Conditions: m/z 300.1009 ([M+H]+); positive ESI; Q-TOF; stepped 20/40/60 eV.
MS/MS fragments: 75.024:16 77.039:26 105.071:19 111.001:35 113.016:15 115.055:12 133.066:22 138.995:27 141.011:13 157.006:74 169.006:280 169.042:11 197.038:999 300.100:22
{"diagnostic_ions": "77.039 = phenyl", "formula": "C14H18ClNO4", "smiles": "O1CCCOc2cc(CN(C)CCC(=O)O)cc(Cl)c21"}
